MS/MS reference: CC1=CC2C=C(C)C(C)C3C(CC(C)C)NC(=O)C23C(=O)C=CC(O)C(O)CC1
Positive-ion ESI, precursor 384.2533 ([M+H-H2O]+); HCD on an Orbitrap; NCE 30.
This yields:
-----
138.0913(0.69)
166.0865(0.47)
206.1176(1.00)
209.1331(0.38)
366.2423(0.52)
384.2536(0.53)
-----
